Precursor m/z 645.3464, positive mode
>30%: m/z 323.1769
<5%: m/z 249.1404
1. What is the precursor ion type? [2M+H]+
2. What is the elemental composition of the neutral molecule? C17H23FN2O3
3. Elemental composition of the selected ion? C34H47F2N4O6+
4. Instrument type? Bruker timsTOF Pro 2
5. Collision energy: 20 eV
6. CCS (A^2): 253.5
